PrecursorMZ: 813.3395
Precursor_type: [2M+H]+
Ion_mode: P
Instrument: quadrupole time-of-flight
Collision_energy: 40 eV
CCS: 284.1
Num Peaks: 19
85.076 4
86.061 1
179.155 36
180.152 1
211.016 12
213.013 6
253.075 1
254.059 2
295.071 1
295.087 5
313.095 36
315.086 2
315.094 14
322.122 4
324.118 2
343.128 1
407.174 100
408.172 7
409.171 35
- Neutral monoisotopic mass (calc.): 406.1659
- Which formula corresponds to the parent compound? C21H27ClN2O4
- Fragmentation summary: 407.174 C21H28ClN2O4+; 313.095 C14H18ClN2O4+; 179.155 C11H19N2+
- Which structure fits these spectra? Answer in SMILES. CC(=O)N1CCN(C(=O)c2cc(Cl)c3c(c2)OCCCO3)CC12CCCCC2
